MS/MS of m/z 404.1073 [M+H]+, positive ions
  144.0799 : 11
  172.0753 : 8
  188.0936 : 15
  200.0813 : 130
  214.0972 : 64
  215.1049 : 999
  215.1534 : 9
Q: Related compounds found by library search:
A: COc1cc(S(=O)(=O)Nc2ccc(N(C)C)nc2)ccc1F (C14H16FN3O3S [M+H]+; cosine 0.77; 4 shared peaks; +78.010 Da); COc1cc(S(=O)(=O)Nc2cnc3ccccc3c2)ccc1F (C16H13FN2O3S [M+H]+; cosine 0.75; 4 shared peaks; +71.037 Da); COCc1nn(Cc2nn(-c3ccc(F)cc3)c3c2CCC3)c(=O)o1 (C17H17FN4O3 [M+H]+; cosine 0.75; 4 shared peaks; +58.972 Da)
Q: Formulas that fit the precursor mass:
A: C19H18FN3O4S (-0.5 ppm), C14H25Cl2FN3O3P (+1.4 ppm), C17H23FNO5PS (-4.6 ppm), C9H19ClF5N7OS (+4.9 ppm); 96 CHNOPSFCl formulas within 5 ppm
Q: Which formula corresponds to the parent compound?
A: C19H18FN3O4S
Q: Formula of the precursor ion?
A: C19H19FN3O4S+
Q: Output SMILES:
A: COc1ccc(-c2ccc(C)c(NS(=O)(=O)c3ccc(OC)c(F)c3)c2)nn1
Q: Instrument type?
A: Orbitrap ID-X
Q: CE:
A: NCE 45%
